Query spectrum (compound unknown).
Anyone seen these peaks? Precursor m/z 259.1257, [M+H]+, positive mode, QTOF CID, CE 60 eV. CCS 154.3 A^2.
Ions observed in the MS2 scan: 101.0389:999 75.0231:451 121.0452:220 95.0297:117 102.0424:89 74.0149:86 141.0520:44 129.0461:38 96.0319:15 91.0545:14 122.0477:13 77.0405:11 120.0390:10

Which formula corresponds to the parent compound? C12H16F2N2O2. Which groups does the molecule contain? alcohol; urea; benzene ring; aryl fluoride. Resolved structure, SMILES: O=C(NCCCO)NCCc1cc(F)ccc1F.
